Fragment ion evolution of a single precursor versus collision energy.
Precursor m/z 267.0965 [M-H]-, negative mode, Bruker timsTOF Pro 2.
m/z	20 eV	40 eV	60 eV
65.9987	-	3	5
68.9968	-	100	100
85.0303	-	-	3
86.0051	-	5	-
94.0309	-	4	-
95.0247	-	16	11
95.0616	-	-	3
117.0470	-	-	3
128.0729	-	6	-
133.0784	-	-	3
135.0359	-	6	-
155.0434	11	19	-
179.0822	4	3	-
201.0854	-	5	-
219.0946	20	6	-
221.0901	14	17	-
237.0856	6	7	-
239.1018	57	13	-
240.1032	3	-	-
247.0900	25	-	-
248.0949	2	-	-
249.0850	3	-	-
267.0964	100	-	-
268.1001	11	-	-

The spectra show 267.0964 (C10H14F3N2O3-) as the strongest signal at low energy, with 68.9968 (CF3-) taking its place at high energy.
Fragments: 247.0900 C10H13F2N2O3-; 239.1018 C9H14F3N2O2-; 221.0901 C9H12F3N2O-; 219.0946 C9H13F2N2O2-; 155.0434 C4H6F3N2O-; 95.0247 C4H3N2O-; 68.9968 CF3-
Formula: C10H15F3N2O3
Smiles: O=C(CN1CCCCC(O)C1=O)NCC(F)(F)F
Name: 2-(3-hydroxy-2-oxoazepan-1-yl)-N-(2,2,2-trifluoroethyl)acetamide
